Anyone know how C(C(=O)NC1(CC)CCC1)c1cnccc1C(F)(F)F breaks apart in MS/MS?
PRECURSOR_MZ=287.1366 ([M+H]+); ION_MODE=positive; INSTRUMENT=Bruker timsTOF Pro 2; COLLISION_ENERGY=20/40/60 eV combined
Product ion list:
+ (≤ 5 %) | 160.0375 / 140.0315 / 259.1060
++ (5–30 %) | 188.0328 / 161.0456 / 162.0534 / 205.0592
+++ (> 30 %) | 287.1375
